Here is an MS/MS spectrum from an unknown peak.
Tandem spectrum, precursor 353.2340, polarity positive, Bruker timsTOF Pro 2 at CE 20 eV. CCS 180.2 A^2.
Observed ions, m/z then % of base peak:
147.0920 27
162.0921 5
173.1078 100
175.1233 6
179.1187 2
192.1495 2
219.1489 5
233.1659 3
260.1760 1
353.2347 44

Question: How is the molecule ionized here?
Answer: [M+H]+
Question: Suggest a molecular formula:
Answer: C21H28N4O
Question: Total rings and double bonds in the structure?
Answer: 10
Question: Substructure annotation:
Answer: secondary amine, tertiary amine, pyridine, piperidine
Question: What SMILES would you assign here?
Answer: c1cncc(CN2CCC(NC3CCCOC3c3ccncc3)CC2)c1
